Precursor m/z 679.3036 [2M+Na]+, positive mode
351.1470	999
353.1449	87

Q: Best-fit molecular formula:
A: C14H24N4O3S
Q: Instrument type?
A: Bruker timsTOF Pro 2
Q: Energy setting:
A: stepped 20/40/60 eV
Q: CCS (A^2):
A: 251.7
